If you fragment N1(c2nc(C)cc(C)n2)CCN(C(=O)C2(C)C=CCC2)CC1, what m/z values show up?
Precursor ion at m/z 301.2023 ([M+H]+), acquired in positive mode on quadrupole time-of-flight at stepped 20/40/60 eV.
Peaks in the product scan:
>30%	81.0700,193.1455,301.2030
5-30%	79.0543,150.1033,191.1295
<5%	77.0389,107.0610,124.0873
CCS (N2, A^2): 169.4
